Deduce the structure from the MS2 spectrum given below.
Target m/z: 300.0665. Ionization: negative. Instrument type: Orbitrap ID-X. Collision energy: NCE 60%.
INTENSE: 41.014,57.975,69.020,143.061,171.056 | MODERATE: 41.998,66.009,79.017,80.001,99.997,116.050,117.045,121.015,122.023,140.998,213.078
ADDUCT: [M-H]-
NEUTRAL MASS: 301.0746
PRECURSOR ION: C12H10N7OS-
FRAGMENTS: 122.023 C4H2N4O-, 79.017 C3HN3-, 69.020 CHN4-
DIAGNOSTIC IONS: 41.998 = cyanate
FORMULA: C12H11N7OS
RDBE: 11
GROUPS: amide; benzene ring
SMILES: O=C(Nc1nncs1)C(Cc1ccccc1)n1cnnn1
